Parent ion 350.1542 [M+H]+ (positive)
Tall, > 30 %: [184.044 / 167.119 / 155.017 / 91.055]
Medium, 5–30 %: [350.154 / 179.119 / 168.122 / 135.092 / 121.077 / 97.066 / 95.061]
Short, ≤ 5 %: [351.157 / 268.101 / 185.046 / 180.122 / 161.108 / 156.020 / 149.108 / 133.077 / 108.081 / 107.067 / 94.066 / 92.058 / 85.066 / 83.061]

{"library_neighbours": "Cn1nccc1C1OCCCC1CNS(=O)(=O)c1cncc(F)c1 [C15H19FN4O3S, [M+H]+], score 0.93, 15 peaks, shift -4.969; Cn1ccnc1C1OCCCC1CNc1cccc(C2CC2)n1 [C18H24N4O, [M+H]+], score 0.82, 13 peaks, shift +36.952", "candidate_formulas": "C17H23N3O3S (+2.6 ppm), C16H28ClNO3S (-2.6 ppm), C12H24ClN7OS (+5.1 ppm), C9H22ClF2N7O3 (+8.2 ppm); 61 CHNOPSFCl formulas within 10 ppm", "formula": "C17H23N3O3S", "smiles": "Cc1ccccc1S(=O)(=O)NCC1CCCOC1c1cnn(C)c1", "instrument": "Bruker timsTOF Pro 2", "collision_energy": "20/40/60 eV combined", "ccs": "180.5"}
